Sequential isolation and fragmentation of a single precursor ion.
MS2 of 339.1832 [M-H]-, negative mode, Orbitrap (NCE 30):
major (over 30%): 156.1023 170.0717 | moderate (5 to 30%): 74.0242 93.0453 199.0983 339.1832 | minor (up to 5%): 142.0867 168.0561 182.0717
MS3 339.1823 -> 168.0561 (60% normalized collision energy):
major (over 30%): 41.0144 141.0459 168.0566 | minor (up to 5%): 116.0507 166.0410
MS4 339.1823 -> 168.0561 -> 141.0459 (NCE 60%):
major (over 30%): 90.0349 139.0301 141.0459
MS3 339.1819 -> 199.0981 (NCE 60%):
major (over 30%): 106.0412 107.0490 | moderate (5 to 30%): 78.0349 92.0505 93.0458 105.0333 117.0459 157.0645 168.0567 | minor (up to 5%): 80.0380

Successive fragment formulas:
C19H23N4O2- -(C9H17NO2)-> C10H6N3- -(CHN)-> C9H5N2-
C19H23N4O2- -(C8H12O2)-> C11H11N4-
FORMULA: C19H24N4O2
SMILES: O=C(COC1CCCCC1)N1CCc2[nH]cnc2C1c1cccnc1
